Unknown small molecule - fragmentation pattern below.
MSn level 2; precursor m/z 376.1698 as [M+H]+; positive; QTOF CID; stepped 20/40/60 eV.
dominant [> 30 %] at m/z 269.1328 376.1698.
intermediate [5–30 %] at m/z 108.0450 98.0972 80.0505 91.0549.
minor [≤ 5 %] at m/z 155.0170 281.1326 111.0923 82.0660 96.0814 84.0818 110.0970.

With [M+H]+ as the ion type, we get M = 376.1698 - 1.0073 = 375.1625.
formula_candidates=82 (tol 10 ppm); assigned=C19H25N3O3S; error=+2.3 ppm; rdbe=9
Going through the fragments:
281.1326 C14H21N2O2S+, loss of C5H5NO
269.1328 C13H21N2O2S+, loss of C6H5NO
155.0170 C7H7O2S+, loss of C12H19N3O
108.0450 C6H6NO+, loss of C13H20N2O2S
98.0972 C6H12N+, loss of C13H14N2O3S
91.0549 C7H7+, loss of C12H19N3O3S
80.0505 C5H6N+, loss of C14H20N2O3S
Fragment-to-structure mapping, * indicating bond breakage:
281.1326 *CN1CCCC(CNS(=O)(=O)c2ccc(C)cc2)C1
269.1328 *N1CCCC(CNS(=O)(=O)c2ccc(C)cc2)C1
155.0170 *S(=O)(=O)c1ccc(C)cc1
108.0450 *Cc1ncccc1O
Correct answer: c1(O)cccnc1CN1CCCC(CNS(=O)(=O)c2ccc(C)cc2)C1 with formula C19H25N3O3S
Stereochemical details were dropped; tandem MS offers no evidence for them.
